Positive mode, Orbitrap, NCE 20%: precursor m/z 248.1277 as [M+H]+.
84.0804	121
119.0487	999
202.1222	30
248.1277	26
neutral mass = 247.1208
candidate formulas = C12H19F2NS (-0.8 ppm), C14H17NO3 (-1.7 ppm), C9H18ClN5O (+1.8 ppm), C8H18N5O2P (+2.5 ppm), C7H17N7OS (-4.5 ppm); 7 CHNOPSFCl formulas within 5 ppm
formula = C14H17NO3
precursor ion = C14H18NO3+
fragments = 119.0487 C8H7O+; 84.0804 C5H10N+
diagnostic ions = 84.0804 = tetrahydropyridinium (piperidine type)
rdbe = 7
groups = carboxylic acid; amide; benzene ring; piperidine
smiles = C(=O)(O)C1CCCCN1C(=O)c1ccc(C)cc1
name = 1-(4-METHYLBENZOYL)PIPERIDINE-2-CARBOXYLIC ACID
